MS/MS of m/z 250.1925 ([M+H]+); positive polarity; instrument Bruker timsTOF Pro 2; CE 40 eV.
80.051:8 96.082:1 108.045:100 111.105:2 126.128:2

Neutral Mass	249.1841
Candidate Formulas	C12H28NO2P (-2.2 ppm), C14H23N3O (+4.5 ppm), C11H27N3OS (-9.1 ppm); 5 CHNOPSFCl formulas within 10 ppm
Formula	C14H23N3O
Fragments	108.045 C6H6NO+, 80.051 C5H6N+
Smiles	CN(C)C1CC(NC(=O)c2cccn2C)C1(C)C
